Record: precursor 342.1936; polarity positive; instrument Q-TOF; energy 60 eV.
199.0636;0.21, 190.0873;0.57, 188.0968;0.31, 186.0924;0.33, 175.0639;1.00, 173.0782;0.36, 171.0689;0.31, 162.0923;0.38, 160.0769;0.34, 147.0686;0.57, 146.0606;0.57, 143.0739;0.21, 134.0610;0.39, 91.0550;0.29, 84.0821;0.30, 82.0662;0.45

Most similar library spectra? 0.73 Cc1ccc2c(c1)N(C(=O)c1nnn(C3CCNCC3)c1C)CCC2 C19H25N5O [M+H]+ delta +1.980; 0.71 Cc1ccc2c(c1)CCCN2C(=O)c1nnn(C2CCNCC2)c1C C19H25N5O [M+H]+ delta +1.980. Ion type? [M+H]+. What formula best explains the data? C18H23N5O2. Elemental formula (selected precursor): C18H24N5O2+. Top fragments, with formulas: 175.0639 C8H7N4O+; 147.0686 C7H7N4+; 146.0606 C9H8NO+. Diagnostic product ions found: 84.0821 = tetrahydropyridinium (piperidine type). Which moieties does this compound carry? amide; secondary amine; benzene ring; piperidine. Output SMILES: Cc1ccc2c(c1)OCCN2C(=O)c1nnn(C2CCNCC2)c1C.
